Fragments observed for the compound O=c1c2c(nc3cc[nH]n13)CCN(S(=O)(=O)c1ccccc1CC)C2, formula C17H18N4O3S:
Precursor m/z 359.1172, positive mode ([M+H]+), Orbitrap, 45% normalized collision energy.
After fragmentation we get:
30-100%: m/z 162.0660
5-30%: m/z 105.0696	161.0582	163.0738	174.0662	189.0770	190.0848	359.1168
